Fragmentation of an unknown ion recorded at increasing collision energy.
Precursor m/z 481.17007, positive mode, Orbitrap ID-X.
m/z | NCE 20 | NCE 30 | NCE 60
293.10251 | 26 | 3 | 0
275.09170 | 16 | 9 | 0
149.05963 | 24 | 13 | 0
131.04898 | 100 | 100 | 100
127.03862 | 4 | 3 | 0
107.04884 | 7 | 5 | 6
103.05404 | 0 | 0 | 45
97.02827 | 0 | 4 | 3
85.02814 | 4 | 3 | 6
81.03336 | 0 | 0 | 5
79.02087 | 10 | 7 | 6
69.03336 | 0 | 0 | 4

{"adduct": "[M+H]+", "formula": "C23H28O11", "smiles": "COC(=O)C1=CC(O)C(O)C(OC2OC(COC(=O)C=Cc3ccccc3)C(O)C(O)C2O)C1"}
